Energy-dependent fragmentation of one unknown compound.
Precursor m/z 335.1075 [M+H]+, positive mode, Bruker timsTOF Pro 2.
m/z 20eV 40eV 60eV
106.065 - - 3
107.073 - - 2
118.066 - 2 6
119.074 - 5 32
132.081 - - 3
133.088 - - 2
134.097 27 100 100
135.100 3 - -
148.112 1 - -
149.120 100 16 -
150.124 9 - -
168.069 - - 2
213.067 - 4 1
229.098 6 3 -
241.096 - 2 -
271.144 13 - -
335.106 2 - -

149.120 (C10H15N+) rules the low-energy spectrum, and 134.097 (C9H12N+) rules the high-energy one.
- Which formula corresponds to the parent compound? C16H18N2O4S
- Connectivity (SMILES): CC(C)c1ccc(N(C)S(=O)(=O)c2cc(C(=O)O)ccn2)cc1
